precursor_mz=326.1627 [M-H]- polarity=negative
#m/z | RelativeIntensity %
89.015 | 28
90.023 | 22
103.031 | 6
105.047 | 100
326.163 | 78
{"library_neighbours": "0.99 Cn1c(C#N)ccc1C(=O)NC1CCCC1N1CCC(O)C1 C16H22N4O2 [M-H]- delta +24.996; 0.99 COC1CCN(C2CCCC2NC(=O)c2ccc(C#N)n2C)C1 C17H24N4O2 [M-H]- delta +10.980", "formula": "C17H21N5O2", "fragments": "105.047 C6H5N2-, 103.031 C6H3N2-, 90.023 C5H2N2-, 89.015 C5HN2-", "groups": "amide; nitrile; pyrazole", "smiles": "Cn1nccc1C1OCCCC1CNC(=O)c1ccc(C#N)n1C", "instrument": "Bruker timsTOF Pro 2", "collision_energy": "stepped 20/40/60 eV", "ccs": "180.7"}
